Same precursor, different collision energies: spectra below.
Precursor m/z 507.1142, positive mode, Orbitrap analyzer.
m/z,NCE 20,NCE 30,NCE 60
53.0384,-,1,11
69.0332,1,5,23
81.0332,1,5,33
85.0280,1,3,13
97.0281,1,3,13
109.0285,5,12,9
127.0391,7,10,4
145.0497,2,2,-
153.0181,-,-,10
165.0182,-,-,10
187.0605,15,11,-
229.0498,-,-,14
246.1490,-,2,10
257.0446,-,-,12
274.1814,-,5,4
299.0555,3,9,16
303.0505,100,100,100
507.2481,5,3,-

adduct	[M+H]+
formula	C23H22O13
class	Flavonoids / Flavonoid glycosides
smiles	CC(=O)OCC1OC(Oc2c(-c3ccc(O)c(O)c3)oc3cc(O)cc(O)c3c2=O)C(O)C(O)C1O
